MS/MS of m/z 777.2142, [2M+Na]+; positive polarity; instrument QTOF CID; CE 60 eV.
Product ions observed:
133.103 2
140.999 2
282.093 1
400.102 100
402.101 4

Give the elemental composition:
C19H23NO3S2
Elemental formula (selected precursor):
C38H46N2NaO6S4+
What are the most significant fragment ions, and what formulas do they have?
400.102 C19H23NNaO3S2+
rdbe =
9
What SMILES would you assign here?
C(C)(C)c1ccc(CN(C(=O)c2cccs2)C2CCS(=O)(=O)C2)cc1
Q: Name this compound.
N-(1,1-dioxo-1lambda6-thiolan-3-yl)-N-{[4-(propan-2-yl)phenyl]methyl}thiophene-2-carboxamide
